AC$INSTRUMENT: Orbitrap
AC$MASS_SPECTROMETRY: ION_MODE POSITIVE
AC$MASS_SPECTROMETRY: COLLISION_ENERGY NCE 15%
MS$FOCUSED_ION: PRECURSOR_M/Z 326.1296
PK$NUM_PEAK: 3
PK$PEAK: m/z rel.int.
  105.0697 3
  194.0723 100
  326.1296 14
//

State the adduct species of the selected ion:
[M+H]+
Which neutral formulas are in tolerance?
C11H24N3O4PS (-0.6 ppm), C18H16FN3O2 (-1.0 ppm), C21H15N3O (+2.5 ppm), C13H19N5O3S (+4.5 ppm); 24 CHNOPSFCl formulas within 5 ppm
Based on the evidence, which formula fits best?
C18H16FN3O2
Product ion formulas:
194.0723 C9H9FN3O+
Predicted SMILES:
Cc1ccc(CC(=O)Nc2nnc(Cc3ccc(F)cc3)o2)cc1
